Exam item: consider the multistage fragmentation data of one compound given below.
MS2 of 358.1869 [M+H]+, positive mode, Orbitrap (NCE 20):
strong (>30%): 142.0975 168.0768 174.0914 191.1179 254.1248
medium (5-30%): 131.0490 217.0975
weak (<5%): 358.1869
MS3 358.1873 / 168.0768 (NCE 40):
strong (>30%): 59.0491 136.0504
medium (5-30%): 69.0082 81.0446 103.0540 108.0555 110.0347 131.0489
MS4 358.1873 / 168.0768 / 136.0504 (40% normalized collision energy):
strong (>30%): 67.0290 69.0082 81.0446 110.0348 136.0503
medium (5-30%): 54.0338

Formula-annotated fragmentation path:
C18H24N5O3+, minus C11H14N2O gives C7H10N3O2+, minus CH4O gives C6H6N3O+
{"formula": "C18H23N5O3", "smiles": "c1(C2CC(=O)NCCN2C(=O)Nc2ccn(CCOC)n2)ccccc1"}
